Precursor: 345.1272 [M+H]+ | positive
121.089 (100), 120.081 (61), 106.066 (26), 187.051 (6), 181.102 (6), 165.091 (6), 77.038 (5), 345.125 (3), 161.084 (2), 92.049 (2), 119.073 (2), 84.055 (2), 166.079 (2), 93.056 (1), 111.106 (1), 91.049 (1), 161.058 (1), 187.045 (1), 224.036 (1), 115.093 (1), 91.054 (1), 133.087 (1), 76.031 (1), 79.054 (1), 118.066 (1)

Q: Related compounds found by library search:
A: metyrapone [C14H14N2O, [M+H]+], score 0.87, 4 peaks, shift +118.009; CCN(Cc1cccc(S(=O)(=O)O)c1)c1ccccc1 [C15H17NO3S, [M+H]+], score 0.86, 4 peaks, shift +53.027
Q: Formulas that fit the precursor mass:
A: C11H20N8OS2 (-0.7 ppm), C18H20N2O3S (+1.3 ppm), C16H22F2N2S2 (+2.0 ppm), C18H23ClF2S (+6.4 ppm), C11H25N2O6PS (+8.2 ppm); 81 CHNOPSFCl formulas within 10 ppm
Q: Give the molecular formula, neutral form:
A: C18H20N2O3S
Q: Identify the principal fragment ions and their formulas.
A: 121.089 C8H11N+; 120.081 C8H10N+; 106.066 C7H8N+; 77.038 C6H5+
Q: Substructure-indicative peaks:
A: 77.038 = phenyl
Q: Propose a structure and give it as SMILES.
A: Cc1ccc(NS(=O)(=O)c2ccc(NC(=O)C3CC3)cc2)c(C)c1
Q: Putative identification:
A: N-{4-[(2,4-dimethylphenyl)sulfamoyl]phenyl}cyclopropanecarboxamide
Q: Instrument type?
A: Bruker timsTOF Pro 2
Q: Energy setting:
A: stepped 20/40/60 eV
Q: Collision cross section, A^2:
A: 265.5
